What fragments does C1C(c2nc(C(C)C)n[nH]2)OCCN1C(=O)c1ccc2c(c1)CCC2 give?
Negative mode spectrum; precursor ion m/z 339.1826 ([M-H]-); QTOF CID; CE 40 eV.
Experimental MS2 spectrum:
mz & Int. & ion \\
117.0714 & 592 & C9H9- \\
124.0889 & 339 & C6H10N3- \\
136.0876 & 112 & C7H10N3- \\
152.0833 & 436 & C7H10N3O- \\
161.0608 & 999 & C10H9O2- \\
177.1150 & 260 & C9H13N4- \\
268.1456 & 81 & C16H18N3O- \\
339.1833 & 229 & C19H23N4O2- \\
